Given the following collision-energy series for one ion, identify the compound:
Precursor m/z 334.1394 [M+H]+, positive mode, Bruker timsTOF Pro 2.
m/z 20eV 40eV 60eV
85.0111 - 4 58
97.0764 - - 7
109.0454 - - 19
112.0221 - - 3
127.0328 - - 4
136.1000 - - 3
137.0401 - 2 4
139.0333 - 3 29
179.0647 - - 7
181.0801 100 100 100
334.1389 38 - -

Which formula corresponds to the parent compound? C17H20FN3OS. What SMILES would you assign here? Cc1ccc(F)cc1C(=O)NCCc1csc(N2CCCC2)n1.
